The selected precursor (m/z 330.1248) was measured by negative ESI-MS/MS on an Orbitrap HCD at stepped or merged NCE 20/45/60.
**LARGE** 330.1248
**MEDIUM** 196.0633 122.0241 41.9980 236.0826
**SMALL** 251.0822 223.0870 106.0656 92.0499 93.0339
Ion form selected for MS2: [M-H]-
Annotated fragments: 251.0822 C15H11N2O2-, 236.0826 C14H10N3O-, 196.0633 C12H8N2O-, 41.9980 CNO-
Identify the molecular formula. C20H17N3O2
What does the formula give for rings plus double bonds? 14
Write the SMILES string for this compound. CN(C(=O)c1ccc(NC(=O)c2ccncc2)cc1)c1ccccc1
